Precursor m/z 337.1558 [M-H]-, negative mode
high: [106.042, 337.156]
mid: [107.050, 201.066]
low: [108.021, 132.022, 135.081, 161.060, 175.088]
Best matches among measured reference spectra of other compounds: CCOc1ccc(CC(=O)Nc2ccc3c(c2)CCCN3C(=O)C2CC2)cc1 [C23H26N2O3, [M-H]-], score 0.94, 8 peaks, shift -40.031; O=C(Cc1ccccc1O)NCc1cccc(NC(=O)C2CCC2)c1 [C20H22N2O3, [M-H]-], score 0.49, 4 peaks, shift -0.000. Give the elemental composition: C20H22N2O3. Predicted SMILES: CCOc1ccc(CC(=O)Nc2cccc(N3CCCC3=O)c2)cc1. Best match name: 2-(4-ethoxyphenyl)-N-[3-(2-oxopyrrolidin-1-yl)phenyl]acetamide. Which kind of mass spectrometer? Orbitrap ID-X. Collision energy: stepped or merged NCE 20/30/60.
